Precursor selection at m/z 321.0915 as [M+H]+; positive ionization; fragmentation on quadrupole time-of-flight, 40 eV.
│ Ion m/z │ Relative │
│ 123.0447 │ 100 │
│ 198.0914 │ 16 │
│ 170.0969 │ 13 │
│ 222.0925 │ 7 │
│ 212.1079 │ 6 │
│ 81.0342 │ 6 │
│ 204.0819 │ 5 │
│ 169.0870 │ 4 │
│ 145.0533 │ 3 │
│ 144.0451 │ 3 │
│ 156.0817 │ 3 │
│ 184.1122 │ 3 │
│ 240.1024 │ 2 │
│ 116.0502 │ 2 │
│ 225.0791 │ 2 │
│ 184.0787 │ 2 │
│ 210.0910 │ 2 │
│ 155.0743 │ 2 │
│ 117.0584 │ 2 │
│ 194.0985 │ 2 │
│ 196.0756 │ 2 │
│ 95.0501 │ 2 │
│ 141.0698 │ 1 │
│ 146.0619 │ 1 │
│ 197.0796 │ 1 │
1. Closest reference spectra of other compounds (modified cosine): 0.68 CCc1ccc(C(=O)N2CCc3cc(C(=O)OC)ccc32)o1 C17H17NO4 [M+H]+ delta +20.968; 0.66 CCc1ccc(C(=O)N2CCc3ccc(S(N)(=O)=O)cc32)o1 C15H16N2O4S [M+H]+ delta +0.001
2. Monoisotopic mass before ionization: 320.0831
3. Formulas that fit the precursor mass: C8H13F5N6S (-0.1 ppm), C20H13FO3 (-2.0 ppm), C15H16N2O4S (+3.6 ppm); 82 CHNOPSFCl formulas within 10 ppm
4. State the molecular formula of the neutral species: C15H16N2O4S
5. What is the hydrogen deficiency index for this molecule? 9
6. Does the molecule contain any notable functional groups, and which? amide, sulfonamide, benzene ring, furan
7. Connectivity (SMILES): Cc1cc(C(=O)N2CCc3ccc(S(N)(=O)=O)cc32)c(C)o1
8. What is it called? 1-(2,5-dimethylfuran-3-carbonyl)-2,3-dihydro-1H-indole-6-sulfonamide
